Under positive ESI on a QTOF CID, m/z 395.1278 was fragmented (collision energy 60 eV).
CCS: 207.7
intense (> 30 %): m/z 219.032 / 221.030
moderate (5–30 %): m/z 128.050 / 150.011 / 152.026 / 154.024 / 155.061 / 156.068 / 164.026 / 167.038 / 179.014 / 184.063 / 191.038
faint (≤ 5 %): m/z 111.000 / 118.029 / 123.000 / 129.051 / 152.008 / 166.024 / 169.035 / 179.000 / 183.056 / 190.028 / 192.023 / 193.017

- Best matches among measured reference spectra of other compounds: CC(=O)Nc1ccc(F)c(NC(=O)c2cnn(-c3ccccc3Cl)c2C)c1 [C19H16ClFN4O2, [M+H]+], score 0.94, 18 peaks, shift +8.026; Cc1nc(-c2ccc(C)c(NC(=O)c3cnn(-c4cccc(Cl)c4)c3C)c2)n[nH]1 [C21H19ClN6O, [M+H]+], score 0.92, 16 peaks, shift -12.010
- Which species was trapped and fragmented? [M+H]+
- Elemental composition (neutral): C21H19ClN4O2
- Structural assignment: Cc1c(C(=O)Nc2ccc(C(=O)NC3CC3)cc2)cnn1-c1ccccc1Cl
